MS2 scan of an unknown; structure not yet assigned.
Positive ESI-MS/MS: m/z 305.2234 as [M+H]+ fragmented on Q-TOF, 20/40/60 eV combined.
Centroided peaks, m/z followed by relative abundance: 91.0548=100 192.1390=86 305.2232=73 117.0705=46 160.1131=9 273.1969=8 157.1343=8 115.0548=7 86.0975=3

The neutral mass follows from [M+H]+ as 305.2234 - 1.0073 = 304.2161 Da.
10 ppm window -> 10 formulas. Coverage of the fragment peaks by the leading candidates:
C15H29FN2O3 -0.3 ppm, 3%
C18H28N2O2 +3.4 ppm, 99%
C13H29ClN6 +6.2 ppm, 32%
C11H25FN8O +8.5 ppm, 38%
C23H28 -9.8 ppm, 58%
The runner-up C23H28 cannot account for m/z 192.1390, which C18H28N2O2 explains as C12H18NO+.
Since C18H28N2O2 explains more fragment intensity than any rival, it was chosen (+3.4 ppm, RDBE 6).
Top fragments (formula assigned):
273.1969 C17H25N2O+, loss of methanol (CH4O)
192.1390 C12H18NO+, loss of C6H11NO
160.1131 C11H14N+, loss of C7H15NO2
157.1343 C8H17N2O+, loss of C10H12O
117.0705 C9H9+, loss of C9H20N2O2
115.0548 C9H7+, loss of C9H22N2O2
91.0548 C7H7+, loss of C11H22N2O2; benzyl/tropylium
The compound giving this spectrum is N-cyclopentyl-2-[(1-methoxy-3-phenylpropan-2-yl)(methyl)amino]acetamide, C18H28N2O2, SMILES COCC(Cc1ccccc1)N(C)CC(=O)NC1CCCC1.
Isomers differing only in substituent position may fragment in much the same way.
